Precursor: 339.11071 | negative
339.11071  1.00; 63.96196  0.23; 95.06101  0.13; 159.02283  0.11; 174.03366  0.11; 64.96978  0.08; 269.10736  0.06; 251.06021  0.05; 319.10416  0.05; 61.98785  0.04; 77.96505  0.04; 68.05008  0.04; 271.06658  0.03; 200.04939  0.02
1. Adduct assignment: [M-H]-
2. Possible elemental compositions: C12H19F3N4O2S (-0.3 ppm), C9H18ClFN8O3 (+1.6 ppm), C16H27Cl2FS (-4.3 ppm); 35 CHNOPSFCl formulas within 5 ppm
3. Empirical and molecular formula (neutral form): C12H19F3N4O2S
4. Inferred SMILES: Cc1cnn(C)c1S(=O)(=O)NC1CCN(CC(F)(F)F)CC1
5. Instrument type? Orbitrap ID-X
6. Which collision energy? NCE 20/45/60 merged
